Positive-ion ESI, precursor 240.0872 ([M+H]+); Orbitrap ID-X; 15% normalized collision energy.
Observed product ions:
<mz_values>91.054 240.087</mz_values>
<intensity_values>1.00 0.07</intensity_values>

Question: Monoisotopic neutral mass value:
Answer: 239.0794
Question: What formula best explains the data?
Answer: C11H13NO5
Question: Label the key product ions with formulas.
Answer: 91.054 C7H7+
Question: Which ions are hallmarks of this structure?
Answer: 91.054 = benzyl/tropylium
Question: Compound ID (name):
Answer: Dl-tboa
Question: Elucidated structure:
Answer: NC(C(=O)O)C(OCc1ccccc1)C(=O)O
